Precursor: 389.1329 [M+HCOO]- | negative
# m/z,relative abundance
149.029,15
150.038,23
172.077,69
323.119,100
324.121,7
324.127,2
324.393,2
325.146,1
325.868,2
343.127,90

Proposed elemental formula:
C19H18F2N2O2
NEUTRAL_LOSSES:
CH2O2 (formic acid from the adduct) to 343.127
Structure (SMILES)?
CC(NC(=O)Cc1c(F)cccc1F)c1ccc2c(c1)CCC(=O)N2
Which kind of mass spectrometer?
Bruker timsTOF Pro 2
Collision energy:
20 eV
Collision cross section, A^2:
196.0
